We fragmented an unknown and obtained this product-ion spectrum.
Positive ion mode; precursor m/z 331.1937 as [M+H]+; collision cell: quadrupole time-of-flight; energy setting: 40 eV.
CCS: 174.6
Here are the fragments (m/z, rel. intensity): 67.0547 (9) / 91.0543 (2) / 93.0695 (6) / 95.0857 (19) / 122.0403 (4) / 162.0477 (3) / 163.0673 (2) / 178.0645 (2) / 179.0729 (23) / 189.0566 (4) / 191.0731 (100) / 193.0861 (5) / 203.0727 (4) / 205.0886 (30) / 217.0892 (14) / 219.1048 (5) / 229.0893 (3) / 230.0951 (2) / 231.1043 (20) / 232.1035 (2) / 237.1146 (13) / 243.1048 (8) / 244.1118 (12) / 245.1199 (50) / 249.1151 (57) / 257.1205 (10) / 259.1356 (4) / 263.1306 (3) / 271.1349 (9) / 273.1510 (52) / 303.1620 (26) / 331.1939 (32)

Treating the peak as [M+H]+ leaves a neutral of 331.1937 - 1.0073 = 330.1864 Da.
formula_candidates=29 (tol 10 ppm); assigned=C18H23FN4O; error=+2.5 ppm; rdbe=9
Reading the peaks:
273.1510 C15H18FN4+, loss of C3H6O
249.1151 C12H14FN4O+, loss of C6H10
245.1199 C13H14FN4+, loss of C5H10O
205.0886 C10H10FN4+, loss of C8H14O
191.0731 C9H8FN4+, loss of C9H16O
Product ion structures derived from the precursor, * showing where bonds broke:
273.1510 *n1c(-c2ccccc2F)nnc1N1CCCC2(CC2)C1
Candidate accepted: n1nc(N2CCCC3(CC3)C2)n(CCOC)c1-c1ccccc1F, C18H23FN4O.
